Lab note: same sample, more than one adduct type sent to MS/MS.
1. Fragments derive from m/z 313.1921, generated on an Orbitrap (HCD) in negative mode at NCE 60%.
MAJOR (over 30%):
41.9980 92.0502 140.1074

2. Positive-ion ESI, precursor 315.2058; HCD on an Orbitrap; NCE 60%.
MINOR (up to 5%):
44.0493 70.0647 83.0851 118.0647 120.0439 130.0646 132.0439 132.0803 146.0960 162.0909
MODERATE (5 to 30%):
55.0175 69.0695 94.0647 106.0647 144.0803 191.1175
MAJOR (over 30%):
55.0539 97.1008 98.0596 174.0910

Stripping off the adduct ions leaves 314.1994 from 313.1921 as [M-H]-, 314.1985 from 315.2058 as [M+H]+.
Chemical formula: C19H26N2O2. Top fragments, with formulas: from the [M+H]+ precursor, 191.1175 C11H15N2O+; 174.0910 C11H12NO+; 98.0596 C5H8NO+; 97.1008 C7H13+; 55.0539 C4H7+. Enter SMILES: O=C1CC(CNC(=O)CC2CCCCC2)CN1c1ccccc1.
